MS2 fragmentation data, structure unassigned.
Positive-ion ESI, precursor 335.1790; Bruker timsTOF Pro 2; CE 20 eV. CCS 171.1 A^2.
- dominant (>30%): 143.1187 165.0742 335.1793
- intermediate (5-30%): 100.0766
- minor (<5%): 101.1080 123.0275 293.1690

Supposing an [M+H]+ ion, M works out to 335.1790 - 1.0073 = 334.1717 Da.
Mass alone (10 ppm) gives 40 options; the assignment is C18H26N2O2S, error +0.7 ppm, RDBE 7.
Main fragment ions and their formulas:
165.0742 C10H13S+, loss of C8H14N2O2
143.1187 C7H15N2O+, loss of C11H12OS
100.0766 C5H10NO+, loss of C13H17NOS
Candidate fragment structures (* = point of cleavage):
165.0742 *C(Sc1ccccc1)C(C)C
143.1187 *N1CCCN(C(C)=O)CC1
Assigned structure CC(=O)N1CCCN(C(=O)C(Sc2ccccc2)C(C)C)CC1; molecular formula C18H26N2O2S.
The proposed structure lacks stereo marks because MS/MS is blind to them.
